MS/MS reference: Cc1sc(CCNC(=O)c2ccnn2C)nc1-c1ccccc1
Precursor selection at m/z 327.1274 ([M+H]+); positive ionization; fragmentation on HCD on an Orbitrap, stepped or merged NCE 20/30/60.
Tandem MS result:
- +++ over 30%: 202.0686 [C12H12NS+]
- ++ 5 to 30%: 105.0696,109.0395 [C5H5N2O+],115.0540,116.0619,134.0183,149.0418,327.1277 [C17H19N4OS+]
- + up to 5%: 147.0263,148.0341
